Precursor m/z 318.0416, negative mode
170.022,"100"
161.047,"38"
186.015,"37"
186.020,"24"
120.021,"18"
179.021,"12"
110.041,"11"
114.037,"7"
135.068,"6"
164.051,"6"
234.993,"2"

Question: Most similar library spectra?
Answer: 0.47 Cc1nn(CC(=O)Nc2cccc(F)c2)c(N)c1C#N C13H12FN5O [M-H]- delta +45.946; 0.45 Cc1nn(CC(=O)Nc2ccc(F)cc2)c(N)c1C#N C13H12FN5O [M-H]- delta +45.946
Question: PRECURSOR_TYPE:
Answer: [M-H]-
Question: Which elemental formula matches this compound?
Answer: C13H12F3NO3S
Question: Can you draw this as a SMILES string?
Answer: N#Cc1ccc(S(=O)(=O)CC2CCCO2)cc1C(F)(F)F
Question: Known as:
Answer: 4-[(oxolan-2-yl)methanesulfonyl]-2-(trifluoromethyl)benzonitrile
Question: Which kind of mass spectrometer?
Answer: Bruker timsTOF Pro 2
Question: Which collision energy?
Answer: 40 eV
Question: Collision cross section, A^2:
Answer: 170.9
